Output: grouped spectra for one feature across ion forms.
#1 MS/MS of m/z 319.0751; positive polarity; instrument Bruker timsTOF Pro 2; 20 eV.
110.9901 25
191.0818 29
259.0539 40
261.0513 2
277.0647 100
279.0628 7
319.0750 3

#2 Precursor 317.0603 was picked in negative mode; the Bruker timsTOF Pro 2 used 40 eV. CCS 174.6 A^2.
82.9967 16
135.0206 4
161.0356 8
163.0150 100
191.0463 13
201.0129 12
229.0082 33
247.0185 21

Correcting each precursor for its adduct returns 318.0678 from 319.0751 as [M+H]+, 318.0676 from 317.0603 as [M-H]-.
formula	C15H14N2O4S
fragments	from the [M-H]- precursor, 247.0185 C11H7N2O3S-, 229.0082 C11H5N2O2S-, 201.0129 C10H5N2OS-, 191.0463 C9H7N2O3-, 82.9967 C4H3S-
smiles	c1c(NC(C)=O)c(NC(=O)c2cccs2)cc2c1OCCO2
